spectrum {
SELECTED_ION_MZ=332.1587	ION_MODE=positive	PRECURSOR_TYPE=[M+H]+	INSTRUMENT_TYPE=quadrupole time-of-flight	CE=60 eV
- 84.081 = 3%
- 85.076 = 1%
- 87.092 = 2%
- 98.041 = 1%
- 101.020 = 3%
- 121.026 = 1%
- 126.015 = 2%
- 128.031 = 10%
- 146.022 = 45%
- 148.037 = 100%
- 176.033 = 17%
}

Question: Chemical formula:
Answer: C15H20F3N3O2
Question: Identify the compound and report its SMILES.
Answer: CC1CN(C(=O)Cn2cccc(C(F)(F)F)c2=O)CC1N(C)C
